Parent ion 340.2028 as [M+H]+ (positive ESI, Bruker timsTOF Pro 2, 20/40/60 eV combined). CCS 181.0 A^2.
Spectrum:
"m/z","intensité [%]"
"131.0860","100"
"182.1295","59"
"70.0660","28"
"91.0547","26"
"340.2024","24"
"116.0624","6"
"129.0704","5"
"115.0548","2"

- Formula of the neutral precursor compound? C20H25N3O2
- Tentative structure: CC(C)c1nc(C2CCCN2C(=O)C2CCCc3ccccc32)no1
- Identified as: 5-(propan-2-yl)-3-[1-(1,2,3,4-tetrahydronaphthalene-1-carbonyl)pyrrolidin-2-yl]-1,2,4-oxadiazole
